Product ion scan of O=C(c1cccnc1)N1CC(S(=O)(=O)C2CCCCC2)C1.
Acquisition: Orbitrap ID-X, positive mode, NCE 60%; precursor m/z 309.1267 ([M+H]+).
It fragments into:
over 30%: m/z 79.041 147.055
5 to 30%: m/z 56.049 105.044 107.073 161.071
up to 5%: m/z 91.054 106.028 106.065 107.036 108.044 111.031 134.060 227.049
